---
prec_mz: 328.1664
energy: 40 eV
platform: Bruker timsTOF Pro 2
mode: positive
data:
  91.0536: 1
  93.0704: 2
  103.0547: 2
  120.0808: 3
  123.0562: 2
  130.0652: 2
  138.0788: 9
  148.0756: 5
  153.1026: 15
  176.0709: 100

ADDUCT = [M+H]+
FORMULA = C18H21N3O3
SMILES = CCN(C(=O)c1cc2c([nH]c1=O)CCCC2)c1ccc(OC)nc1
